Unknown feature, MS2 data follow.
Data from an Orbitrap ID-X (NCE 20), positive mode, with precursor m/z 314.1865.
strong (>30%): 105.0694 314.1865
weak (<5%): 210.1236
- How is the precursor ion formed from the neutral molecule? [M+H]+
- Monoisotopic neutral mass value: 313.1790
- Precursor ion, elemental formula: C18H24N3O2+
- MS2 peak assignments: 105.0694 C8H9+
- What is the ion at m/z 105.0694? C8H9+
- Precursor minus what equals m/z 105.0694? C10H15N3O2
- Elemental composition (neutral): C18H23N3O2
- Total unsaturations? 9
- What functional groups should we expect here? amide, benzene ring, pyrazole
- Give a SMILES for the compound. Cc1ccccc1Cn1nc(C)c(NC(=O)C2CCCO2)c1C
- Which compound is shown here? N-[3,5-dimethyl-1-(2-methylbenzyl)-1H-pyrazol-4-yl]tetrahydro-2-furancarboxamide
